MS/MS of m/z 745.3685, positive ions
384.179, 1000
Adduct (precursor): [2M+Na]+. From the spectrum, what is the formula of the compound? C20H27NO5. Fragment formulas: 384.179 C20H27NNaO5+. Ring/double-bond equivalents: 8. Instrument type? Bruker timsTOF Pro 2. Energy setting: 20 eV. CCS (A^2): 260.1.
